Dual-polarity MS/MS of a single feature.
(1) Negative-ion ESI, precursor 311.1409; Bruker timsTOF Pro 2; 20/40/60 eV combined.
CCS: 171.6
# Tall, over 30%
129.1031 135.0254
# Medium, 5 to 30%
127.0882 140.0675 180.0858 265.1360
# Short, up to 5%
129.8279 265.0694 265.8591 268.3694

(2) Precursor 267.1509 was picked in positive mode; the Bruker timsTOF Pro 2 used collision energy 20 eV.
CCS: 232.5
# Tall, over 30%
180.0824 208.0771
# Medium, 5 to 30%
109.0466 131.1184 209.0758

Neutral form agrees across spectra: 266.1427 from 311.1409 as [M+HCOO]-, 266.1436 from 267.1509 as [M+H]+.
Question: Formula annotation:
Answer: C14H19FN2O2
Question: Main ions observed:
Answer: from the [M+HCOO]- precursor, 265.1360 C14H18FN2O2-, 180.0858 C10H11FNO-, 135.0254 C8H4FO-, 129.1031 C6H13N2O-, 127.0882 C6H11N2O-
Question: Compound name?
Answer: 2-[2-(4-fluorophenyl)-N-methylacetamido]-N-(propan-2-yl)acetamide
Question: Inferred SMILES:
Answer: CC(C)NC(=O)CN(C)C(=O)Cc1ccc(F)cc1
